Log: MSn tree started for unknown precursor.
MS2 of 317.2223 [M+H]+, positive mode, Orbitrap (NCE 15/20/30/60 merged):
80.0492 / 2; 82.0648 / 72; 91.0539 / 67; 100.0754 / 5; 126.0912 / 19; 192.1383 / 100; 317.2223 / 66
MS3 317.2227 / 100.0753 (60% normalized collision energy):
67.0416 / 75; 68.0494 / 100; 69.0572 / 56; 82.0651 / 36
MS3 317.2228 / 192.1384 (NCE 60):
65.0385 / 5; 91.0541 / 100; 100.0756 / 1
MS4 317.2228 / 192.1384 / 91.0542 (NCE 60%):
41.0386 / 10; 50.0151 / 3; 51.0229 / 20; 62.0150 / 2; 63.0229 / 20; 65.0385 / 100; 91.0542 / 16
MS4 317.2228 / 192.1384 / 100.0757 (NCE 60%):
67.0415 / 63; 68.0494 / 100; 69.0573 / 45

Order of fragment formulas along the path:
C19H29N2O2+, minus C14H19NO gives C5H10NO+
C19H29N2O2+, minus C7H11NO gives C12H18NO+, minus C5H11NO gives C7H7+
C19H29N2O2+, minus C7H11NO gives C12H18NO+, minus C7H8 gives C5H10NO+
Molecular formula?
C19H28N2O2
Tentative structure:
N1CCC(CCC(=O)N2CCC(COCc3ccccc3)C2)C1
